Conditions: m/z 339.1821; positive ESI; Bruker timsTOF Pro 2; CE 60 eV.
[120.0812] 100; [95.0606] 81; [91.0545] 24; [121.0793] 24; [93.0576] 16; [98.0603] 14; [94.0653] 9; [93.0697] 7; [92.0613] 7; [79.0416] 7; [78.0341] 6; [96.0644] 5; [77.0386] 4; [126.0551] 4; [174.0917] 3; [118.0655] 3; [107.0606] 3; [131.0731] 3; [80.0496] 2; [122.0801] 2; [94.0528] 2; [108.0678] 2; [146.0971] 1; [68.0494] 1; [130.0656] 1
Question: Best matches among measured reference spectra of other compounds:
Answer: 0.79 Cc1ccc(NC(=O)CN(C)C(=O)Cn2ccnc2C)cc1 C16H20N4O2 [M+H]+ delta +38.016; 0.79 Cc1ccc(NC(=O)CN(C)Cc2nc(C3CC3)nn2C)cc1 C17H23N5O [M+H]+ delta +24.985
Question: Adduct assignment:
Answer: [M+H]+
Question: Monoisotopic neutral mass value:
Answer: 338.1743
Question: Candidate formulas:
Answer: C19H22N4O2 (+1.6 ppm), C11H23F5N4O2 (+2.1 ppm), C18H26O6 (+5.6 ppm); 38 CHNOPSFCl formulas within 10 ppm
Question: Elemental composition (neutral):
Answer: C19H22N4O2
Question: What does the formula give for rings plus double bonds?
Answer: 11
Question: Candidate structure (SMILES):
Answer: Cc1ccc(N2CC(C(=O)NCCNc3ccncc3)CC2=O)cc1
Question: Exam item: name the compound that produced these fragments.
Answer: 1-(4-methylphenyl)-5-oxo-N-{2-[(pyridin-4-yl)amino]ethyl}pyrrolidine-3-carboxamide
